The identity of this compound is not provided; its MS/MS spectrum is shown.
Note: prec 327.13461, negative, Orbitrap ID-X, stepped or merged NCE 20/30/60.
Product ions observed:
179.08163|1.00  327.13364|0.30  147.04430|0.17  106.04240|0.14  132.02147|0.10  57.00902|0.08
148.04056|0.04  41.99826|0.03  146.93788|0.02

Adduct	[M-H]-
Neutral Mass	328.1423
Precursor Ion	C18H19N2O4-
Fragments	179.08163 C9H11N2O2-, 148.04056 C8H6NO2-, 147.04430 C9H7O2-, 132.02147 C8H4O2-, 106.04240 C7H6O-, 57.00902 CHN2O-, 41.99826 CNO-
Diagnostic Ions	41.99826 = cyanate
Formula	C18H20N2O4
Rdbe	10
Groups	amide, methoxy, benzene ring
Smiles	COc1ccc(CC(=O)NNC(=O)Cc2ccc(OC)cc2)cc1
Name	2-(4-methoxyphenyl)-N'-[(4-methoxyphenyl)acetyl]acetohydrazide
